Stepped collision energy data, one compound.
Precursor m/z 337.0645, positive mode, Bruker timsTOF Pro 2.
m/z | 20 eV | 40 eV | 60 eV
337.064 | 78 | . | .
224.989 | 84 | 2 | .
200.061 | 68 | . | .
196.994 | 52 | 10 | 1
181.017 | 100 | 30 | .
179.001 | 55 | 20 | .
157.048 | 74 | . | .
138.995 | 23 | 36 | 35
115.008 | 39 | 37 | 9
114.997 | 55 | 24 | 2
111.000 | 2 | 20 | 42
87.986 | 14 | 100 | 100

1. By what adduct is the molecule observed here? [M+H]+
2. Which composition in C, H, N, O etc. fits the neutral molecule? C13H13ClN6OS
3. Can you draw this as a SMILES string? CCCn1nnnc1CSc1nnc(-c2ccccc2Cl)o1
